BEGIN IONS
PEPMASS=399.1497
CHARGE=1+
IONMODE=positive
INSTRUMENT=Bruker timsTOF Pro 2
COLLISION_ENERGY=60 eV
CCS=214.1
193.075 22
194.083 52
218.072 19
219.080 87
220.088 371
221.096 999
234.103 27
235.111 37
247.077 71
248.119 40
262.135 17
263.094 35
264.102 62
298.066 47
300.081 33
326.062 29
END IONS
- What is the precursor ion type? [M+H]+
- Give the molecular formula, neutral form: C20H22N4O3S
- Product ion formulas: 300.081 C15H14N3O2S+; 298.066 C15H12N3O2S+; 263.094 C15H11N4O+; 220.088 C14H10N3+
- Inferred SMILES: c1cc(C(=O)NC(C)CC)ccc1Nc1ncnc2ccc(S(C)(=O)=O)cc12
- State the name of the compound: N-(butan-2-yl)-4-[(6-methanesulfonylquinazolin-4-yl)amino]benzamide
